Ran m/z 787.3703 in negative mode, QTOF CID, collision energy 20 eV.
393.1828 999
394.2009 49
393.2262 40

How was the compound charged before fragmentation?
[2M-H]-
Mass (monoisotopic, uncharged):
394.1893
What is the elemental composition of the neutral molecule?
C23H26N2O4
Product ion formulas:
393.1828 C23H25N2O4-
In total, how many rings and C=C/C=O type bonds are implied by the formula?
12
